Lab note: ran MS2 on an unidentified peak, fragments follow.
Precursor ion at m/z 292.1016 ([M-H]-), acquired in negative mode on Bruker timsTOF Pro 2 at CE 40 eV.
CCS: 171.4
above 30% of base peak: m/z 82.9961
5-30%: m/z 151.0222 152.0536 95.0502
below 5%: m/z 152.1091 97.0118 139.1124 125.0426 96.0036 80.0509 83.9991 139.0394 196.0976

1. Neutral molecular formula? C15H19NO3S
2. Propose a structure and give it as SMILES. C=CCN(Cc1cccs1)C(=O)C1CCC(C(=O)O)C1
